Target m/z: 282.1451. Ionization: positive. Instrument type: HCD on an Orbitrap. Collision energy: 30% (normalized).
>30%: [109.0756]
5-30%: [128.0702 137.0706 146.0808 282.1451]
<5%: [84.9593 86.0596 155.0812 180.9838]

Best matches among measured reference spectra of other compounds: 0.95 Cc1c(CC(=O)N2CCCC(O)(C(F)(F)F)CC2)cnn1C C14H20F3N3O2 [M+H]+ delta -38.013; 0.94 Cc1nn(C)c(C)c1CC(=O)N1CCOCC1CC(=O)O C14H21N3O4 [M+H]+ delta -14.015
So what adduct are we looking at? [M+H]+
Neutral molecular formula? C13H19N3O4
Groups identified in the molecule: carboxylic acid; amide; morpholine; pyrazole
Structure, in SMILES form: Cc1n[nH]c(C)c1CC(=O)N1CCOC(CC(=O)O)C1
